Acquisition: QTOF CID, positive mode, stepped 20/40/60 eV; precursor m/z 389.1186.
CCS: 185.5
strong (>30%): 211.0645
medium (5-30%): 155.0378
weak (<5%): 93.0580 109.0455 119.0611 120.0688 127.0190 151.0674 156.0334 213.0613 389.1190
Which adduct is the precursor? [M+H]+
Exact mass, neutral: 388.1102
Composition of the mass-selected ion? C19H19ClFN4O2+
Write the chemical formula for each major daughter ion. 151.0674 C8H8FN2+
Which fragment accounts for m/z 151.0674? C8H8FN2+
Precursor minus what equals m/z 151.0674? C11H11ClN2O2
Determine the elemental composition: C19H18ClFN4O2
Sum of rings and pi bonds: 12
What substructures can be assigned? amide; aniline nitrogen; benzene ring; aryl fluoride; aryl chloride
Tentative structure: CCC(=O)Nc1ccc(Cl)c(NCc2nc(-c3ccc(C)c(F)c3)no2)c1
